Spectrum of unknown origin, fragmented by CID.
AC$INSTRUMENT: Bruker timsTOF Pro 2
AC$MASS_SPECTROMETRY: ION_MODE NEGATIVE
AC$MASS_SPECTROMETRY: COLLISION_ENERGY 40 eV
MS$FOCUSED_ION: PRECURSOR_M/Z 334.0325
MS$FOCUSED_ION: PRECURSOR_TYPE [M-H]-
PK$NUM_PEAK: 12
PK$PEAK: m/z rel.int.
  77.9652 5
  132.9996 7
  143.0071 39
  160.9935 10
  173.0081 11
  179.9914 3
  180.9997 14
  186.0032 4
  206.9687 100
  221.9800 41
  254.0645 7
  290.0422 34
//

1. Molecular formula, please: C13H15ClFNO4S
2. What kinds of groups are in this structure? carboxylic acid; sulfonamide; benzene ring; pyrrolidine; aryl fluoride; aryl chloride
3. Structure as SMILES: Cc1cc(S(=O)(=O)N2CC(C)C(C(=O)O)C2)c(Cl)cc1F
4. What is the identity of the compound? rac-(3R,4R)-1-(2-chloro-4-fluoro-5-methylbenzenesulfonyl)-4-methylpyrrolidine-3-carboxylic acid
